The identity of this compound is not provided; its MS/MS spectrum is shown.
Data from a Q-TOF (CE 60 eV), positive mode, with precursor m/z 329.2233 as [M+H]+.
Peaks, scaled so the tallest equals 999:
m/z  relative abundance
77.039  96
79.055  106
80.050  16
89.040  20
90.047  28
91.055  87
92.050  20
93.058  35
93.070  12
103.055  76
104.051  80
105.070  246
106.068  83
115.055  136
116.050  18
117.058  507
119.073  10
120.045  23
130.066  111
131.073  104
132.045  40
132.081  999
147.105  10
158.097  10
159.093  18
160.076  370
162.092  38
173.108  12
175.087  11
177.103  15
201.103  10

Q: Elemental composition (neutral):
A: C20H28N2O2
Q: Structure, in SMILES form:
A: Cc1nc(C2CC2)ccc1C(=O)NCC1CCC2(CCCCC2)O1
